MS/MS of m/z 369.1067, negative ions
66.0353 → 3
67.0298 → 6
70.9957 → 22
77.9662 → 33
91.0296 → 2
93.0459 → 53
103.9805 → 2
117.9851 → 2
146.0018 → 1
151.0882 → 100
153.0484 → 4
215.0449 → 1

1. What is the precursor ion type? [M-H]-
2. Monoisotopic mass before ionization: 370.1133
3. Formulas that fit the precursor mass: C22H20ClFO2 (+1.1 ppm), C15H22N4O3S2 (+1.7 ppm), C8H22F3N6O3PS (-6.5 ppm); 124 CHNOPSFCl formulas within 10 ppm
4. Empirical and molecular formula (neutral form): C15H22N4O3S2
5. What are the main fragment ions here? 151.0882 C8H11N2O-, 93.0459 C5H5N2-, 77.9662 NO2S-
6. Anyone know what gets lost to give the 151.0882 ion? C7H10N2O2S2
7. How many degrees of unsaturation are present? 7
8. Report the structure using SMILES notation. CCc1nc(CCNS(=O)(=O)c2cnn(C3CCOCC3)c2)cs1
9. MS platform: Bruker timsTOF Pro 2
10. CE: 60 eV
11. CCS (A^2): 194.8
